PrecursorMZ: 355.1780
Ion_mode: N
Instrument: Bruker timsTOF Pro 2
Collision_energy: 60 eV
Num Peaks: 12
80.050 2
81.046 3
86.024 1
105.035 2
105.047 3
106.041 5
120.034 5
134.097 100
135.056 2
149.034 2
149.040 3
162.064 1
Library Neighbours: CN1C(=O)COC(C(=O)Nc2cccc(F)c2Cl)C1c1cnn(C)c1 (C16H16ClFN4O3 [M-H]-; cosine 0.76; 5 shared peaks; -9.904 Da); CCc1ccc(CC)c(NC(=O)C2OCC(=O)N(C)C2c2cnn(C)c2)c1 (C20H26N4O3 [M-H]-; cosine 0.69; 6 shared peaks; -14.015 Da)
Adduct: [M-H]-
Neutral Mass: 356.1848
Formula: C19H24N4O3
Smiles: c1(NC(=O)C2OCC(=O)N(C)C2c2cnn(C)c2)ccc(C)c(CC)c1
